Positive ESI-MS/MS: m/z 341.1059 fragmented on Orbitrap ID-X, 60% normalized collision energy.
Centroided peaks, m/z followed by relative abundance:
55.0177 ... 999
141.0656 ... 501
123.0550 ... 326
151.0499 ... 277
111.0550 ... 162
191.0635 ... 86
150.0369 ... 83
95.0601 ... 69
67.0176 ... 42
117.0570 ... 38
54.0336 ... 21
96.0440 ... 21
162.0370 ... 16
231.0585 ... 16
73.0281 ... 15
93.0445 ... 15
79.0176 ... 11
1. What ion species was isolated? [M+H]+
2. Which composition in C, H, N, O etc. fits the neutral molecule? C17H16N4O2S
3. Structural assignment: n1c(-c2ccccc2NC(=O)Cn2cnc(C)cc2=O)csc1C
